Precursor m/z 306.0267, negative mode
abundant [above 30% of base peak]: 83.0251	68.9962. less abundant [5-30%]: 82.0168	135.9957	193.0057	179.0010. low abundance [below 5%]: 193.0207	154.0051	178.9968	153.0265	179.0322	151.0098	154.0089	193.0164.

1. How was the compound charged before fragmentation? [M-H]-
2. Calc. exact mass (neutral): 307.0335
3. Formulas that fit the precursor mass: C6H15ClFN5O2S2 (0.0 ppm), C11H9ClF3N3O2 (+1.4 ppm), C8H10ClN5O6 (+6.6 ppm), C17H7ClFN3 (+8.9 ppm); 65 CHNOPSFCl formulas within 10 ppm
4. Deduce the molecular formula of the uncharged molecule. C11H9ClF3N3O2
5. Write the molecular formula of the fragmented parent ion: C11H8ClF3N3O2-
6. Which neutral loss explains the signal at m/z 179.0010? C3H4F3NO
7. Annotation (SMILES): C(F)(F)(F)C(O)CNc1nnc(-c2cccc(Cl)c2)o1
8. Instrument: Bruker timsTOF Pro 2
9. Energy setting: 60 eV
10. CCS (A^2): 162.6
